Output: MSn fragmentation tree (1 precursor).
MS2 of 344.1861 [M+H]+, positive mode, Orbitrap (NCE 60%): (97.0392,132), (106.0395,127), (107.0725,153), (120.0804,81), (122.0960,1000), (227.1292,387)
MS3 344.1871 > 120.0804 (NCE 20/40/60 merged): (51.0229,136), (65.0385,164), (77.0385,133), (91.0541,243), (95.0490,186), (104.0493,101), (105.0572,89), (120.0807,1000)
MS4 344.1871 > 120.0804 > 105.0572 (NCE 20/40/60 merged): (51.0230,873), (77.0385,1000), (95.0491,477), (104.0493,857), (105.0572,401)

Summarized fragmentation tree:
C21H22N5+ -(C13H12N4)-> C8H10N+ -(CH3)-> C7H7N+
FORMULA	C21H21N5
SMILES	Cc1ccc(Nc2c(-c3ccc(N(C)C)cc3)nc3ncccn23)cc1
NAME	2-[4-(dimethylamino)phenyl]-N-(4-methylphenyl)imidazo[1,2-a]pyrimidin-3-amine
